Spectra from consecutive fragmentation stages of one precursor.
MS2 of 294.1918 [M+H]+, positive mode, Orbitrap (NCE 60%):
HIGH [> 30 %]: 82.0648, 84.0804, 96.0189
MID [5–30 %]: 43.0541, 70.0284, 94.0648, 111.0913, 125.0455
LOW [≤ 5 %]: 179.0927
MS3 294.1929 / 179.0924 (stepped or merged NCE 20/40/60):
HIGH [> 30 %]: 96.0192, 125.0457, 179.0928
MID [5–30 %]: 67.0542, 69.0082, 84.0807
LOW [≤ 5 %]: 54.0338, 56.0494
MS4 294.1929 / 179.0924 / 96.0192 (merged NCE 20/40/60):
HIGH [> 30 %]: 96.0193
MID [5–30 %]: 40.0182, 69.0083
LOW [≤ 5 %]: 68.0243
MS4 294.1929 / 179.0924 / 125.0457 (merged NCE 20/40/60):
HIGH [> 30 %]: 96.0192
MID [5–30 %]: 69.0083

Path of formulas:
C14H24N5O2+, minus C6H13NO gives C8H11N4O+, minus C5H9N gives C3H2N3O+
C14H24N5O2+, minus C6H13NO gives C8H11N4O+, minus C4H6 gives C4H5N4O+
FORMULA: C14H23N5O2
SMILES: CC(C)C(C)NC(=O)C1CCN(C(=O)c2cn[nH]n2)CC1
